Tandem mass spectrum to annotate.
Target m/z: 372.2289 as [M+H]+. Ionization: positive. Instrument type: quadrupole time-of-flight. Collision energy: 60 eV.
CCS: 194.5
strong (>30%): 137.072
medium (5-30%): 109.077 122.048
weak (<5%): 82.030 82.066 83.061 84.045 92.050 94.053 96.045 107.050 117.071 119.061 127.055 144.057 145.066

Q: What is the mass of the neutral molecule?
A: 371.2209
Q: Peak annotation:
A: 137.072 C7H9N2O+; 122.048 C6H6N2O+; 109.077 C6H9N2+
Q: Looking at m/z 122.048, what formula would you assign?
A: C6H6N2O+
Q: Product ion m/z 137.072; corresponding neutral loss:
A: C14H21NO2
Q: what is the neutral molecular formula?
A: C21H29N3O3
Q: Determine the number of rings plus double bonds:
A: 9
Q: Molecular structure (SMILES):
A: CCOc1ccc(C2(CNC(=O)c3cn(C)nc3CC)CCOCC2)cc1
